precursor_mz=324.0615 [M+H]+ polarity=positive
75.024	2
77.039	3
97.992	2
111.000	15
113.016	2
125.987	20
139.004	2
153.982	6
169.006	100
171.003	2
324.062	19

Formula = C13H13ClF3NO3
Name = 1-(5-chloro-2-methoxybenzoyl)-3-(trifluoromethyl)pyrrolidin-3-ol
Smiles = COc1ccc(Cl)cc1C(=O)N1CCC(O)(C(F)(F)F)C1
Instrument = Bruker timsTOF Pro 2
Collision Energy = 20/40/60 eV combined
Ccs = 166.2
